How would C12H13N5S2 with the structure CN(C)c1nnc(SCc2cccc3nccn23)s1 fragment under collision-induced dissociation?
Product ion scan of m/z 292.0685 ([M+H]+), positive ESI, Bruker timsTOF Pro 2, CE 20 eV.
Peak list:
#mass  rel_int
130.0439  18
131.0609  21
132.0687  100
163.0330  70
259.0892  10
292.0692  31
